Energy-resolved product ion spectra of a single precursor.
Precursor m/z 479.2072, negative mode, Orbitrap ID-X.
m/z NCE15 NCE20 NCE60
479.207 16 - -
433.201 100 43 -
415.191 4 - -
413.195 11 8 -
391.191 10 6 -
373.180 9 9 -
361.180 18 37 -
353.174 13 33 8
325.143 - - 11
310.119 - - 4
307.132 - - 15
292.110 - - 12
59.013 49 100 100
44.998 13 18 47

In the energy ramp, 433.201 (C24H30FO6-) starts as the base peak and 59.013 (C2H3O2-) ends as it.
Note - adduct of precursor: [M+HCOO]-
Major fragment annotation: 433.201 C24H30FO6-; 413.195 C24H29O6-; 361.180 C24H25O3-; 353.174 C22H25O4-; 325.143 C20H21O4-; 59.013 C2H3O2-; 44.998 CHO2-
Which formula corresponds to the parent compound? C24H31FO6
Which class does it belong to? Lipids and lipid-like molecules > Steroids and steroid derivatives > Pregnane steroids
What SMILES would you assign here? CC(=O)OCC(=O)C1(O)C(C)CC2C3CCC4=CC(=O)C=CC4(C)C3(F)C(O)CC21C
Name: Dexamethasone acetate
